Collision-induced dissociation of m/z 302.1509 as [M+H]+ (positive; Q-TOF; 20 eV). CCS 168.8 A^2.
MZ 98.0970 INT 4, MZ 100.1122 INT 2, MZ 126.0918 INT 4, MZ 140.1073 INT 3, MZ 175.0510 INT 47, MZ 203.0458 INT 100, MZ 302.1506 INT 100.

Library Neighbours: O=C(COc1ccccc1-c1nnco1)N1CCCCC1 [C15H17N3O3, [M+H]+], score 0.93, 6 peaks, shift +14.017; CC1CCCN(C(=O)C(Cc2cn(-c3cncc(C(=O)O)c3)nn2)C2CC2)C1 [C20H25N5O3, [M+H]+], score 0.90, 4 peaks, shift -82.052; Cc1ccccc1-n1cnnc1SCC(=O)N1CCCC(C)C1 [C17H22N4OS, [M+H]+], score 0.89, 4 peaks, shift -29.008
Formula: C16H19N3O3
Fragments: 203.0458 C10H7N2O3+, 175.0510 C9H7N2O2+, 140.1073 C8H14NO+, 126.0918 C7H12NO+, 98.0970 C6H12N+
Rdbe: 9
Smiles: O=C(COc1ccccc1-c1nnco1)N1CCCCCC1
